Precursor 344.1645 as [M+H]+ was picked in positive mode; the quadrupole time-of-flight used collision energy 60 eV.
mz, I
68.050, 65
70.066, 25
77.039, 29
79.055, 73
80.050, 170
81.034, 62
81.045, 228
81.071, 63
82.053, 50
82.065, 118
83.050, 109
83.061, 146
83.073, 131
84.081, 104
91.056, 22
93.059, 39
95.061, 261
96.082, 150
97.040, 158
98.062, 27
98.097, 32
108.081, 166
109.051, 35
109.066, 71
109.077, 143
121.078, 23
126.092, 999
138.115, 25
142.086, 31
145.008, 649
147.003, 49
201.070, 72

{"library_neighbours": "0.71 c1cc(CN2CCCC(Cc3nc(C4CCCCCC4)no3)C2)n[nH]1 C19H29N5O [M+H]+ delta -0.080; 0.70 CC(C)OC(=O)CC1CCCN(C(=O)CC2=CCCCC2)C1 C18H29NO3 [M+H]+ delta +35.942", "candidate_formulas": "C15H25N3O4S (+1.9 ppm), C13H27FNO6P (+3.6 ppm), C11H24F2N5O3P (-3.7 ppm); 50 CHNOPSFCl formulas within 10 ppm", "formula": "C15H25N3O4S", "fragments": "145.008 C4H5N2O2S+; 126.092 C7H12NO+; 95.061 C5H7N2+; 81.045 C4H5N2+; 80.050 C5H6N+", "rdbe": "5", "groups": "carboxylic acid; sulfonamide; piperidine; pyrazole", "smiles": "CCCCn1cc(S(=O)(=O)N2CCCC(CC(=O)O)C2)c(C)n1", "name": "2-{1-[(1-butyl-3-methyl-1H-pyrazol-4-yl)sulfonyl]piperidin-3-yl}acetic acid"}
